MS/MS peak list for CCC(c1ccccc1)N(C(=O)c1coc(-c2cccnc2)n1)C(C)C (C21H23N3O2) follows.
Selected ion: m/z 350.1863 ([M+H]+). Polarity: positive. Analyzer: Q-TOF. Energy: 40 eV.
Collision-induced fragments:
79.0420 21 C5H5N+
91.0545 20 C7H7+
135.0560 51 C7H7N2O+
146.0486 17 C8H6N2O+
160.0515 21 C8H6N3O+
163.0509 41
175.0511 19 C9H7N2O2+
188.0464 30 C9H6N3O2+
190.0618 65 C9H8N3O2+
216.0777 100 C11H10N3O2+
232.1087 83 C12H14N3O2+
350.1870 19 C21H24N3O2+
Collision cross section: 195.7
